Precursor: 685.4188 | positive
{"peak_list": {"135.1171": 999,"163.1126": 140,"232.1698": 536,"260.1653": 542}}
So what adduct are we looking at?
[2M+H]+
Molecular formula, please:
C19H26N4O2
Structure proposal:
O=C(Nc1cn[nH]c1)C1CCCN1C(=O)C12CC3CC(CC(C3)C1)C2
Instrument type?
Bruker timsTOF Pro 2
Energy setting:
60 eV
Collision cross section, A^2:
271.1
